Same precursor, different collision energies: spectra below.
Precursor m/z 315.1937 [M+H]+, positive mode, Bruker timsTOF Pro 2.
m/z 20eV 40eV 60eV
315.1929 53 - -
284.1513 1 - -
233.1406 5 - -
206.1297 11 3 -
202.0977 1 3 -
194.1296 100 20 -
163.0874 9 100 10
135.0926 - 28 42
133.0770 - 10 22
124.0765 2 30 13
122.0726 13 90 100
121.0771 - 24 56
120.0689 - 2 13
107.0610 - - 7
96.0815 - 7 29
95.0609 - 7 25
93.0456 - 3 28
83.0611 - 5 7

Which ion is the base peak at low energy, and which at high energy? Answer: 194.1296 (C10H16N3O+) and 122.0726 (C6H8N3+), respectively.
{"fragments": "206.1297 C11H16N3O+, 194.1296 C10H16N3O+, 163.0874 C9H11N2O+, 135.0926 C8H11N2+, 133.0770 C8H9N2+, 124.0765 C7H10NO+, 122.0726 C6H8N3+, 121.0771 C7H9N2+", "formula": "C16H22N6O", "smiles": "N1(C)C(=O)CCC(CNc2ncc(C)cn2)C1c1nccn1C", "name": "(5R,6S)-1-methyl-6-(1-methyl-1H-imidazol-2-yl)-5-{[(5-methylpyrimidin-2-yl)amino]methyl}piperidin-2-one"}
